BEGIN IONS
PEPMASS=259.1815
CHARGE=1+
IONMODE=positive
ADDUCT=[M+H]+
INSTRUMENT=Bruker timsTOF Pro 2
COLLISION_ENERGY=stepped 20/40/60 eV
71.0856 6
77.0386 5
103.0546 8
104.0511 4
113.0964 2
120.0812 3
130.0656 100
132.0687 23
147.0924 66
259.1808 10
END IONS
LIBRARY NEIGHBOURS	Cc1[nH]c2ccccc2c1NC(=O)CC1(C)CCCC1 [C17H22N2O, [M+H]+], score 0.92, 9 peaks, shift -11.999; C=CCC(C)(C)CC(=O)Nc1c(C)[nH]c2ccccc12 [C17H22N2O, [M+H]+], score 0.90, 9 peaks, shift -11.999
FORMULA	C16H22N2O
PRECURSOR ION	C16H23N2O+
FRAGMENTS	147.0924 C9H11N2+, 132.0687 C8H8N2+, 130.0656 C9H8N+, 77.0386 C6H5+, 71.0856 C5H11+
NAME	3,3-dimethyl-N-(2-methyl-1H-indol-3-yl)pentanamide
SMILES	CCC(C)(C)CC(=O)Nc1c(C)[nH]c2ccccc12
